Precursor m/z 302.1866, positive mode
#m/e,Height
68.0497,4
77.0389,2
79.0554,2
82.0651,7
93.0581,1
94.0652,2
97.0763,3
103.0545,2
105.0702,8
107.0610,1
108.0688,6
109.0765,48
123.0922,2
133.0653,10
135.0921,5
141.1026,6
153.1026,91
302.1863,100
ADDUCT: [M+H]+
CANDIDATE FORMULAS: C17H23N3O2 (+1.0 ppm), C14H24FN3O3 (-2.8 ppm), C14H27ClF3N (+3.0 ppm); 15 CHNOPSFCl formulas within 10 ppm
FORMULA: C17H23N3O2
FRAGMENTS: 153.1026 C8H13N2O+; 133.0653 C9H9O+; 109.0765 C6H9N2+
NAME: 2-(4-{[(3,4-dihydro-2H-1-benzopyran-4-yl)amino]methyl}-3,5-dimethyl-1H-pyrazol-1-yl)ethan-1-ol
SMILES: Cc1nn(CCO)c(C)c1CNC1CCOc2ccccc21
INSTRUMENT: Bruker timsTOF Pro 2
COLLISION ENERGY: stepped 20/40/60 eV
CCS: 166.2
